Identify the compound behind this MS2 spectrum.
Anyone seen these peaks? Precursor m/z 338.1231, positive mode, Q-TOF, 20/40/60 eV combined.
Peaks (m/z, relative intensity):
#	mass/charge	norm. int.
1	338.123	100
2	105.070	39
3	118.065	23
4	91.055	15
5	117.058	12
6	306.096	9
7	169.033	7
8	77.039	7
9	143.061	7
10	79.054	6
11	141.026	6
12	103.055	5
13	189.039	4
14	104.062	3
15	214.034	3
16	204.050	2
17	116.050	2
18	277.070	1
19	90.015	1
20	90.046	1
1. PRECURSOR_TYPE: [M+H]+
2. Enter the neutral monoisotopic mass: 337.1150
3. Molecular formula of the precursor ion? C15H15F3N5O+
4. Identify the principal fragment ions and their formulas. 118.065 C8H8N+, 105.070 C8H9+, 91.055 C7H7+
5. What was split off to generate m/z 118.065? C7H7F3N4O
6. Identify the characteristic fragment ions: 91.055 = benzyl/tropylium, 77.039 = phenyl
7. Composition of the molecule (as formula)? C15H14F3N5O
8. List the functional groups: methoxy, benzene ring, trifluoromethyl
9. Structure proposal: COCc1ccccc1CNc1ccc2nnc(C(F)(F)F)n2n1
